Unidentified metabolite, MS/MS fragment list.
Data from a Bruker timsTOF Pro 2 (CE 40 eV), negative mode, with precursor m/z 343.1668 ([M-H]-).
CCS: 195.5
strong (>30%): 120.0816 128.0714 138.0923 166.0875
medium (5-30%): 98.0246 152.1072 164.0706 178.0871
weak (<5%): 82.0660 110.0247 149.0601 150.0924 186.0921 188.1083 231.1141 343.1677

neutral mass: 344.1736
precursor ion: C19H23N2O4-
fragments: 166.0875 C9H12NO2-, 138.0923 C8H12NO-, 128.0714 C6H10NO2-
formula: C19H24N2O4
rdbe: 9
groups: carboxylic acid, amide, lactam, benzene ring
name: 1-[1-(2,3-dimethylphenyl)-5-oxopyrrolidine-3-amido]cyclopentane-1-carboxylic acid
smiles: Cc1cccc(N2CC(C(=O)NC3(C(=O)O)CCCC3)CC2=O)c1C
